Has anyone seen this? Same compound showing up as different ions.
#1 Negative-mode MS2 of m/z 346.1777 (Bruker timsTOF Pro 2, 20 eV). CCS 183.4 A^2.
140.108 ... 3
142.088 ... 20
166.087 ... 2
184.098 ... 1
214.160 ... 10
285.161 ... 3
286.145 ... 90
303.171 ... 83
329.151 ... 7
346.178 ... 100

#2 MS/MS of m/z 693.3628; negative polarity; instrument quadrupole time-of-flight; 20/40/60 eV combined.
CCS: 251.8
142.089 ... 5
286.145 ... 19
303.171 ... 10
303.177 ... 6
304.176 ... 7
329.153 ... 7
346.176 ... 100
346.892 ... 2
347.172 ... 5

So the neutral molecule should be 347.1850 from 346.1777 as [M-H]-; 347.1850 from 693.3628 as [2M-H]-.
Which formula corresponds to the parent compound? C18H25N3O4. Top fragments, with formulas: from the [M-H]- precursor, 329.151 C18H21N2O4-; 303.171 C17H23N2O3-; 286.145 C17H20NO3-; 214.160 C15H20N-; 142.088 C7H12NO2-. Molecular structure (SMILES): Cc1ccccc1C(CC(=O)N1CCCC(C)C1C(=O)O)NC(N)=O.
